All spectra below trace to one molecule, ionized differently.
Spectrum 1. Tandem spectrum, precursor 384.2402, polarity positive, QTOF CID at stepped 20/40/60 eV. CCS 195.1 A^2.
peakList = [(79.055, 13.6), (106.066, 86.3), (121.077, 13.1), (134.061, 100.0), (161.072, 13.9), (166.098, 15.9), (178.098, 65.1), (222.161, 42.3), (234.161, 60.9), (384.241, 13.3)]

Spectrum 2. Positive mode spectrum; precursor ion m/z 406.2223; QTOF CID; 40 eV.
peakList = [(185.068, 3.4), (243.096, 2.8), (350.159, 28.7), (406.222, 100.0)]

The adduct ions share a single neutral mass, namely 383.2329 from 384.2402 as [M+H]+, 383.2331 from 406.2223 as [M+Na]+.
{"formula": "C21H29N5O2", "fragments": "from the [M+Na]+ precursor, 350.159 C17H21N5NaO2+, 185.068 C9H10N2NaO+", "smiles": "C1(c2[nH]ccc2C(=O)NCC2CC(=O)N(C(C)(C)C)C2c2cnn(C)c2)CC1"}
